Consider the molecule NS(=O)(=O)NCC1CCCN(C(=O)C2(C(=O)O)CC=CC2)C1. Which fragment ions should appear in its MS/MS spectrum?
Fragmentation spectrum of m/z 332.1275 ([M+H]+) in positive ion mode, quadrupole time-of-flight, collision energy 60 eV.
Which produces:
69.0710:3[C5H9+] 77.0397:3[C6H5+] 79.0551:6[C6H7+] 81.0574:3[C5H7N+] 81.0704:8[C6H9+] 82.0661:5[C5H8N+] 83.0498:13[C5H7O+] 84.0819:6[C5H10N+] 93.0342:11[C6H5O+] 94.0652:5[C6H8N+] 96.0816:36[C6H10N+] 98.0971:36[C6H12N+] 113.1075:3[C6H13N2+] 115.1242:7[C6H15N2+] 123.0919:5[C7H11N2+] 141.1032:100[C7H13N2O+]
Collision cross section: 167.8
